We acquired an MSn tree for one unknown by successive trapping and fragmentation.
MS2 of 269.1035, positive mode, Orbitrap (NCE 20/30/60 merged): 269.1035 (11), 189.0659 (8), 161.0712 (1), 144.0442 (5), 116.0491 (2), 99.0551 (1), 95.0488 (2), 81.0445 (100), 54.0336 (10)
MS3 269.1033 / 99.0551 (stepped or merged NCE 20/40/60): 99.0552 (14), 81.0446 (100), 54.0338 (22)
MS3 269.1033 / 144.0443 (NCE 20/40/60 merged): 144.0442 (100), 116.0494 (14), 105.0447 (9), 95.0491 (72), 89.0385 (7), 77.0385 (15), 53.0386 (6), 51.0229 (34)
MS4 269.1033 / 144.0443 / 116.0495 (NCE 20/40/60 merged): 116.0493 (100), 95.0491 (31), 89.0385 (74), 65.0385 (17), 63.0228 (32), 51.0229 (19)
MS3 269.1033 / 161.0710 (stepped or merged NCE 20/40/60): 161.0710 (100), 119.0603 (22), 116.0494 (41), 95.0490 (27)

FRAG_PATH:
C14H13N4O2+, minus C10H6N2O gives C4H7N2O+
C14H13N4O2+, minus C5H7N3O gives C9H6NO+, minus CO gives C8H6N+
C14H13N4O2+, minus C5H4N2O gives C9H9N2O+
ADDUCT: [M+H]+
FORMULA: C14H12N4O2
SMILES: O=C(NCc1cnc[nH]1)c1cc(-c2ccccc2)no1
